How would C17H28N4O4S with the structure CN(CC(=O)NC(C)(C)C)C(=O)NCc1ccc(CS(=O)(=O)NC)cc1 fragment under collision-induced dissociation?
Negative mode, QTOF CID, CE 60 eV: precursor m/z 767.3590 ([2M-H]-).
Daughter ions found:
intense, > 30 % | 93.997, 94.000, 118.065, 143.121
moderate, 5–30 % | 63.963
faint, ≤ 5 % | 140.047
Ion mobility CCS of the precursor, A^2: 266.8
